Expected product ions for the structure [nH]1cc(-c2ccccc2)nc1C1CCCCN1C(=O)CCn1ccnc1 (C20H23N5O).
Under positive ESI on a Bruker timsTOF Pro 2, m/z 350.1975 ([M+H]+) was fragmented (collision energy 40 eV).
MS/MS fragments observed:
Small at m/z 70.0653 [C4H8N+], 118.0657 [C8H8N+], 120.0809 [C8H10N+], 171.0555 [C10H7N2O+], 209.1068 [C14H13N2+], 264.1498 [C17H18N3+].
Medium at m/z 84.0809 [C5H10N+], 138.0915 [C8H12NO+], 145.0762 [C9H9N2+], 157.0764 [C10H9N2+], 159.0920 [C10H11N2+], 183.0921 [C12H11N2+], 199.0866, 213.1027, 228.1496 [C14H18N3+].
Large at m/z 211.1234 [C14H15N2+], 282.1608 [C17H20N3O+].
CCS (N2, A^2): 178.4
